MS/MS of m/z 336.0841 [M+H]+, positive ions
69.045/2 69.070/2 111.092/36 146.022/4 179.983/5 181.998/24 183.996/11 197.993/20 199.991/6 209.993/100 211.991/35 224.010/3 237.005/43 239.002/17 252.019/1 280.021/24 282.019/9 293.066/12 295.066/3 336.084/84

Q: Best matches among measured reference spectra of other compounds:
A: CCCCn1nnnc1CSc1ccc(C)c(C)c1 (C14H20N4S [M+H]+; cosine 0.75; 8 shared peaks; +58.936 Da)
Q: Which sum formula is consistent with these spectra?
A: C12H13ClF3N5O
Q: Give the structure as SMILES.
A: c1(=O)c(Cl)cc(C(F)(F)F)cn1Cc1nnnn1CCCC
Q: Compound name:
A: 1-[(1-butyl-1H-1,2,3,4-tetrazol-5-yl)methyl]-3-chloro-5-(trifluoromethyl)-1,2-dihydropyridin-2-one
Q: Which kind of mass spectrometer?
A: Bruker timsTOF Pro 2
Q: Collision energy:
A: 20 eV
Q: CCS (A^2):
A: 170.0
